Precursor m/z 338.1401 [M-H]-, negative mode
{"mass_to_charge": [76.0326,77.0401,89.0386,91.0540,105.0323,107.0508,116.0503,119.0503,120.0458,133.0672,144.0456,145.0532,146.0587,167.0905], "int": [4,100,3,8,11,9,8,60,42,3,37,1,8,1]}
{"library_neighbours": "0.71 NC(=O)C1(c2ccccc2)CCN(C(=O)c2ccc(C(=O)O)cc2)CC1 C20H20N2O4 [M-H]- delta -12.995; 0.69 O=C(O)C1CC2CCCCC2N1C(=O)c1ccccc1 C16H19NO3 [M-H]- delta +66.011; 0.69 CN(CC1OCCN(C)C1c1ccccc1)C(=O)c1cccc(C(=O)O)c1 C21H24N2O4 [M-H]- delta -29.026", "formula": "C20H21NO4", "fragments": "144.0456 C9H6NO-; 120.0458 C7H6NO-; 119.0503 C8H7O-; 107.0508 C7H7O-; 77.0401 C6H5-", "groups": "carboxylic acid; amide; benzene ring; pyrrolidine", "smiles": "O=C(O)c1ccc(C(=O)N2CCC(COCc3ccccc3)C2)cc1", "instrument": "Bruker timsTOF Pro 2", "collision_energy": "60 eV", "ccs": "186.2"}
